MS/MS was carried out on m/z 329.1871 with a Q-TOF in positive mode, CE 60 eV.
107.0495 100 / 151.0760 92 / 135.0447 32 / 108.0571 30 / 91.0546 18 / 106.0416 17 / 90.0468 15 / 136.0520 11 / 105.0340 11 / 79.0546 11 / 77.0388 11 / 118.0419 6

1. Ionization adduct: [M+H]+
2. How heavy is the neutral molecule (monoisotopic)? 328.1787
3. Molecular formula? C19H24N2O3
4. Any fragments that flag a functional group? 107.0495 = hydroxybenzyl, 91.0546 = benzyl/tropylium, 77.0388 = phenyl
5. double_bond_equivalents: 9
6. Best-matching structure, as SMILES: COc1ccc(CN(C)C(=O)NCCc2ccccc2)cc1OC
